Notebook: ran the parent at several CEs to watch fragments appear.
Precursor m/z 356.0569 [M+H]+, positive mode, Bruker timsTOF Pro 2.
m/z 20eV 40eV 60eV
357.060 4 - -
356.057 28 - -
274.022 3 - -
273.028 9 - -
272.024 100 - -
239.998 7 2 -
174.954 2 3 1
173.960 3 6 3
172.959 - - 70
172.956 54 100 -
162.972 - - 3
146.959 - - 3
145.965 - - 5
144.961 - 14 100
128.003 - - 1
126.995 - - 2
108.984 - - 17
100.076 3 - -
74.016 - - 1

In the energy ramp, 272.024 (C12H12Cl2NO2+) starts as the base peak and 144.961 (C6H3Cl2+) ends as it.
{"formula": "C15H15Cl2N3O3", "smiles": "COC1CC(c2nc(C)no2)N(C(=O)c2cc(Cl)cc(Cl)c2)C1"}
